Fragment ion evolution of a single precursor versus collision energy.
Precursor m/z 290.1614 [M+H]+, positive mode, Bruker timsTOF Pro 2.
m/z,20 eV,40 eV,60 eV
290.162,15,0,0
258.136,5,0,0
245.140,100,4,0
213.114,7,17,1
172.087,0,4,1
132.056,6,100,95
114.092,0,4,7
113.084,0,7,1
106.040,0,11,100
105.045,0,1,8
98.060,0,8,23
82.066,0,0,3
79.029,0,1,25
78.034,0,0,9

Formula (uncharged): C14H19N5O2. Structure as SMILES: c1cnc2nc(CN3CCCC3(COC)C(N)=O)cn2c1. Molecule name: 1-({imidazo[1,2-a]pyrimidin-2-yl}methyl)-2-(methoxymethyl)pyrrolidine-2-carboxamide.
